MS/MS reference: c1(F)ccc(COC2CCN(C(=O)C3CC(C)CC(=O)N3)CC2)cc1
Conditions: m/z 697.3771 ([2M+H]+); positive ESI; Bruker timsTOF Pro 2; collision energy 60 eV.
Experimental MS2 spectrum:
{"mz_array": [109.0453, 112.0763, 349.1924],
 "intensity_array": [100, 10, 6],
 "assignment": ["C7H6F+", "C6H10NO+", "C19H26FN2O3+"]}
CCS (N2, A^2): 263.2
